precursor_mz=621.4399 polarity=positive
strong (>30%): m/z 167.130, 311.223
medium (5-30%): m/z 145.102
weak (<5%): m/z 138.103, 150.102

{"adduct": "[2M+H]+", "formula": "C19H26N4", "smiles": "C1(NCc2nnc3n2CCCCC3)CCCCc2ccccc21", "name": "N-({5H,6H,7H,8H,9H-[1,2,4]triazolo[4,3-a]azepin-3-yl}methyl)-6,7,8,9-tetrahydro-5H-benzo[7]annulen-5-amine", "instrument": "Bruker timsTOF Pro 2", "collision_energy": "40 eV", "ccs": "253.8"}
